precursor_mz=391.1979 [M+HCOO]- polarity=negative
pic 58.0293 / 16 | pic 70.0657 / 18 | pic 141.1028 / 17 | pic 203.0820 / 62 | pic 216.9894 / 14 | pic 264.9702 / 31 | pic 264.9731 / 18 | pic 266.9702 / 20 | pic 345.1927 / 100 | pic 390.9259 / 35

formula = C18H26N4O3
fragments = 345.1927 C18H25N4O3-, 203.0820 C11H11N2O2-, 141.1028 C7H13N2O-, 70.0657 C4H8N-, 58.0293 C2H4NO-
neutral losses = CH2O2 (formic acid from the adduct) to 345.1927
smiles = CC(=O)N1CCCN(C(=O)Nc2ccc(C(=O)NC(C)C)cc2)CC1
instrument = Orbitrap ID-X
collision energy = NCE 20/30/60 merged
